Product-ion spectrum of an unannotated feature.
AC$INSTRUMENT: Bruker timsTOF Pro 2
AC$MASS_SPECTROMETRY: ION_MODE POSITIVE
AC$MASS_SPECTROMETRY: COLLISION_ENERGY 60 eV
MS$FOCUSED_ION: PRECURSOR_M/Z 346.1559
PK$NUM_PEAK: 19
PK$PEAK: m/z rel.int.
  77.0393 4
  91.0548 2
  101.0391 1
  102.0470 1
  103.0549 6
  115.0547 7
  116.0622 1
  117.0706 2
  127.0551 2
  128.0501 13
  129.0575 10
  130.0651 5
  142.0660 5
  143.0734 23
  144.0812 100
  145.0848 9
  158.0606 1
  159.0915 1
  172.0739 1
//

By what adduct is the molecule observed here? [M+H]+
Which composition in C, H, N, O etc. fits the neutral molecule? C21H19N3O2
Predicted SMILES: Cc1cc(C(=O)N2CCc3c(cccc3C(N)=O)C2)c2ccccc2n1
Structure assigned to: 2-(2-methylquinoline-4-carbonyl)-1,2,3,4-tetrahydroisoquinoline-5-carboxamide
